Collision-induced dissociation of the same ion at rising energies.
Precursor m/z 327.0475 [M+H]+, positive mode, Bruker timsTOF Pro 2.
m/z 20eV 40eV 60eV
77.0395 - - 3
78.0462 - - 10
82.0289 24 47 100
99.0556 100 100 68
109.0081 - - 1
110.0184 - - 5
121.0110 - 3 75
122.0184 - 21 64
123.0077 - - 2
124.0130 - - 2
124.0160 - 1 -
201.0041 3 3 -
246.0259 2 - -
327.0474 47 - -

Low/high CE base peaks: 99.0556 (C4H7N2O+) / 82.0289 (C4H4NO+).
1. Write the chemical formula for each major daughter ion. 122.0184 C7H6S+; 121.0110 C7H5S+; 99.0556 C4H7N2O+; 82.0289 C4H4NO+; 78.0462 C6H6+
2. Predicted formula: C13H14N2O4S2
3. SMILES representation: Cc1cc(NC(=O)CSc2ccc(S(C)(=O)=O)cc2)on1
